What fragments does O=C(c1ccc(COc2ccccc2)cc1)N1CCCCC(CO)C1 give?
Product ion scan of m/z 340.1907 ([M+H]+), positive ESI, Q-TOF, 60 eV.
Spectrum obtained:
MAJOR [> 30 %]: 90.047 118.042
MODERATE [5–30 %]: 89.039
MINOR [≤ 5 %]: 155.086 165.071
CCS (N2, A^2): 187.3
